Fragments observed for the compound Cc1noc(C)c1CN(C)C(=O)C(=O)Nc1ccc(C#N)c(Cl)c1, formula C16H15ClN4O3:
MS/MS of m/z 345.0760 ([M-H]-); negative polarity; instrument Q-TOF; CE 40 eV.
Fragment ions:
Dominant, > 30 %	151.0072 [C7H4ClN2-]
Intermediate, 5–30 %	96.0456 [C5H6NO-],115.0303 [C7H3N2-],141.0096 [C8HN2O-],165.0229 [C8H6ClN2-],176.9861 [C8H2ClN2O-]
Minor, ≤ 5 %	98.0611 [C5H8NO-],113.0150 [C7HN2-]
